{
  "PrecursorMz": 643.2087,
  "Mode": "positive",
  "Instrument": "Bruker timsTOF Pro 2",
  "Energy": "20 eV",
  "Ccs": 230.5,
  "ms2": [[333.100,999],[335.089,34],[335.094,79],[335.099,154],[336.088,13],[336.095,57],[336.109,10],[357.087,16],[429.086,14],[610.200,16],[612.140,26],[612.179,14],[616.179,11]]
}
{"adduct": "[2M+Na]+", "neutral_mass": "310.1084", "formula": "C15H19ClN2O3"}
